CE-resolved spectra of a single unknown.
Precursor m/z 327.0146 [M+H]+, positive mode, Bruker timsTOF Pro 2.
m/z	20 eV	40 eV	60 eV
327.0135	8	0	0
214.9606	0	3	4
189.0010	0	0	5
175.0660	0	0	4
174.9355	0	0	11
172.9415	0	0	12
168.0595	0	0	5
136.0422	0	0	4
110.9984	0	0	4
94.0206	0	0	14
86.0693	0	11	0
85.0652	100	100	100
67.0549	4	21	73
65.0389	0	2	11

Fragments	172.9415 C6H3BrF+, 94.0206 C6H3F+, 85.0652 C5H9O+, 67.0549 C5H7+, 65.0389 C5H5+
Formula	C13H12BrFN2O2
Smiles	Fc1cc(-c2noc(C3CCCCO3)n2)ccc1Br
